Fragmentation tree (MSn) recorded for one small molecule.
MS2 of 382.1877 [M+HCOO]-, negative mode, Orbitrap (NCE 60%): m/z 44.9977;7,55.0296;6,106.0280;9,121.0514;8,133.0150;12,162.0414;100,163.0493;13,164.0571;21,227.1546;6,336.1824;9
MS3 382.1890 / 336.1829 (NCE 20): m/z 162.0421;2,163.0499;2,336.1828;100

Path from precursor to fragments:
C20H24N5O3-, minus CH2O2 gives C19H22N5O-
From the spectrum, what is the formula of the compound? C19H23N5O. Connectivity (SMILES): Cc1ccc(C2(CNc3nc4[nH]ncc4c(=O)[nH]3)CCCC2)c(C)c1.
